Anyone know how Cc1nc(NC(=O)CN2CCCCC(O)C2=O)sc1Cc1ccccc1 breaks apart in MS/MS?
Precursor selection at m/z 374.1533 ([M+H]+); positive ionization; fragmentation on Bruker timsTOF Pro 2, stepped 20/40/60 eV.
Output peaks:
+++ 30-100%: 114.0916 [C6H12NO+] 142.0867 [C7H12NO2+] 170.0819 [C8H12NO3+] 205.0800 [C11H13N2S+]. ++ 5-30%: 70.0651 [C4H8N+] 85.0647 [C5H9O+] 91.0542 [C7H7+] 207.0770 356.1421 [C19H22N3O2S+] 374.1537 [C19H24N3O3S+].
CCS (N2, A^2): 193.6
